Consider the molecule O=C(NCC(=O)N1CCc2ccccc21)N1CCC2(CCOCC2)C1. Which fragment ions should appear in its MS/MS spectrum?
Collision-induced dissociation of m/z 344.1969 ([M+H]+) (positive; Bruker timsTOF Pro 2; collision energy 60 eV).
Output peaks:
[138.0924, 100.0](C8H12NO+)  [168.1028, 56.3](C9H14NO2+)  [79.0548, 45.3](C6H7+)  [81.0704, 37.8](C6H9+)  [132.0823, 34.1](C9H10N+)  [95.0865, 28.1](C7H11+)  [119.0734, 24.8](C8H9N+)  [120.0813, 24.3](C8H10N+)  [91.0551, 22.4](C7H7+)  [107.0863, 22.4](C8H11+)  [150.0921, 18.5](C9H12NO+)  [146.0611, 18.2](C9H8NO+)  [118.0658, 16.4](C8H8N+)  [77.0392, 16.1](C6H5+)  [105.0706, 15.5](C8H9+)  [109.0659, 13.7](C7H9O+)
